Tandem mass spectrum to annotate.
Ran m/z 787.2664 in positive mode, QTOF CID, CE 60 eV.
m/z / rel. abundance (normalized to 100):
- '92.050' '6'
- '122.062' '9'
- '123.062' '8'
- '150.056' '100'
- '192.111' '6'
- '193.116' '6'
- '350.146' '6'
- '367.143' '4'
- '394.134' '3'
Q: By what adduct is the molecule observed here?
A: [2M+H]+
Q: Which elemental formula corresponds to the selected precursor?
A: C38H37F6N6O6+
Q: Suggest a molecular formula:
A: C19H18F3N3O3
Q: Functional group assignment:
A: amide; lactam; methoxy; benzene ring; pyridine; piperazine; trifluoromethyl
Q: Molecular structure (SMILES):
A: COc1cc(C)cnc1C(=O)N1CCNC(=O)C1c1ccc(C(F)(F)F)cc1
